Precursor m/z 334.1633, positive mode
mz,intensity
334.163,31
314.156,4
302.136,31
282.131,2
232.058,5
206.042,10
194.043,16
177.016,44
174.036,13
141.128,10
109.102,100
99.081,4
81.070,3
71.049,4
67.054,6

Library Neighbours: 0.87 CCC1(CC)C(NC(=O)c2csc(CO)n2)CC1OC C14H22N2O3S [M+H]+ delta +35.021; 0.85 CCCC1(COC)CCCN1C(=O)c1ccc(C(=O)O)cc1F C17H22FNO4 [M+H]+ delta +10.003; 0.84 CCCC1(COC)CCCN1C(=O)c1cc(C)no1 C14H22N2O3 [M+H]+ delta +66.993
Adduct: [M+H]+
Candidate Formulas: C12H24N5O4P (-1.7 ppm), C16H22F3NO3 (+2.5 ppm), C14H19F4N5 (-4.9 ppm), C11H23N7O3S (-6.9 ppm), C9H19F4N7O2 (+7.2 ppm); 40 CHNOPSFCl formulas within 10 ppm
Formula: C16H22F3NO3
Fragments: 302.136 C15H19F3NO2+; 206.042 C8H7F3NO2+; 194.043 C7H7F3NO2+; 177.016 C7H4F3O2+; 174.036 C7H6F2NO2+; 141.128 C9H17O+; 109.102 C8H13+; 67.054 C5H7+
Smiles: CCC1(CC)C(NC(=O)c2cc(C)oc2C(F)(F)F)CC1OC
Instrument: Bruker timsTOF Pro 2
Collision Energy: 20 eV
Ccs: 173.5
